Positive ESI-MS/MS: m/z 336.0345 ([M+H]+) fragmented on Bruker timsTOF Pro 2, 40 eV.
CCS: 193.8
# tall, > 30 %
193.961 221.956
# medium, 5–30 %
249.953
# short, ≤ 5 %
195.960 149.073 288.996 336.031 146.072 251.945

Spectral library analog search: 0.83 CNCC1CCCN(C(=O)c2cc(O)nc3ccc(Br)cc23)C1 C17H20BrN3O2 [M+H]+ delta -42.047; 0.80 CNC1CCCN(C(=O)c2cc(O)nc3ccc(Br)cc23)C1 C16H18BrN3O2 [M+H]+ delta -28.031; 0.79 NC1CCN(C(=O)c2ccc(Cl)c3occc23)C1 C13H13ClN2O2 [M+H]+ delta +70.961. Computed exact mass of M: 335.0269. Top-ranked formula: C14H14BrN3O2. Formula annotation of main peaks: 288.996 C13H10BrN2O+; 249.953 C10H5BrNO2+; 221.956 C9H5BrNO+; 193.961 C8H5BrN+. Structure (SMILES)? NC1CCN(C(=O)c2cc(O)nc3ccc(Br)cc23)C1. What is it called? 4-[(3S)-3-aminopyrrolidine-1-carbonyl]-6-bromoquinolin-2-ol.
